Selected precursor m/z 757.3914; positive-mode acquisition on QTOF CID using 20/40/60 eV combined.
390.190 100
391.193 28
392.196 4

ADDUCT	[2M+Na]+
FORMULA	C20H25N5O2
PRECURSOR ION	C40H50N10NaO4+
FRAGMENTS	390.190 C20H25N5NaO2+
